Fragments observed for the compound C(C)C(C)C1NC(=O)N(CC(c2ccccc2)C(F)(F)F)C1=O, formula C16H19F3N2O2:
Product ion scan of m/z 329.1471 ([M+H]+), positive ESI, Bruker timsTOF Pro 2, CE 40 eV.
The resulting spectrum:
141.103 | 1000
109.045 | 624
156.045 | 604
85.040 | 488
133.045 | 434
153.051 | 332
176.051 | 286
98.097 | 218
281.146 | 162
173.058 | 156
112.076 | 144
127.035 | 140
86.096 | 123
150.071 | 115
69.070 | 111
103.055 | 105
84.080 | 67
213.085 | 57
128.048 | 52
113.071 | 43
Ion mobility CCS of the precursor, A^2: 167.5
